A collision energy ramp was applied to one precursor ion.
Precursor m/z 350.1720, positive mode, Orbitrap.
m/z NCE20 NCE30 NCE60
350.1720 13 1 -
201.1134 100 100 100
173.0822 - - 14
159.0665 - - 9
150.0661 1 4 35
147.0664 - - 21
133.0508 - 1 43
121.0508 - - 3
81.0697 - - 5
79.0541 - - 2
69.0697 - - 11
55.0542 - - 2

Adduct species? [M+H]+. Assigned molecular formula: C18H19N7O. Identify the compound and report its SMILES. Cc1cn2nc(OCC3CCN(c4nccc(C#N)n4)CC3)ccc2n1.
